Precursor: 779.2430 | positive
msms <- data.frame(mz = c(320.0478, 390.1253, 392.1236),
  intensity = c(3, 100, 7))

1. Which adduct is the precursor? [2M+H]+
2. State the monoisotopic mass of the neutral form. 389.1176
3. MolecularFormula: C16H24ClN3O4S
4. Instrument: Bruker timsTOF Pro 2
5. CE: 20 eV
6. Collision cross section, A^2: 274.2
